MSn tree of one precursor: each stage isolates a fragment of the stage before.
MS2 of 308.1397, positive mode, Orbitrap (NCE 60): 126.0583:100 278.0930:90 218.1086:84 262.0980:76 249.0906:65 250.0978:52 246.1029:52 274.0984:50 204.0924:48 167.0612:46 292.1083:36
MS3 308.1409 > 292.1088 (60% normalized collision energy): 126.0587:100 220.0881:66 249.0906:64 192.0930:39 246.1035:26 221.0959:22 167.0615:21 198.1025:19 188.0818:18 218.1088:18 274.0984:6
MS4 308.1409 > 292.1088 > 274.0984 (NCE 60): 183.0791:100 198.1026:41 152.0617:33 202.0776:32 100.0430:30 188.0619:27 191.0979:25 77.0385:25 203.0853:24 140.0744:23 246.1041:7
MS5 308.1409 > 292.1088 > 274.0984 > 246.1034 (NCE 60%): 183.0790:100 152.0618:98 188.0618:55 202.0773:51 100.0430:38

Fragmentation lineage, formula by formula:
C15H19FN3O3+ -(CH4)-> C14H15FN3O3+ -(H2O)-> C14H13FN3O2+ -(CO)-> C13H13FN3O+
1. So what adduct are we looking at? [M+H]+
2. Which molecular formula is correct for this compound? C15H18FN3O3
3. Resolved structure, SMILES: CCc1ncnc(Nc2cc(OC)c(OC)c(OC)c2)c1F
4. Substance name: 6-Ethyl-5-fluoro-N-(3,4,5-trimethoxyphenyl)pyrimidin-4-amine
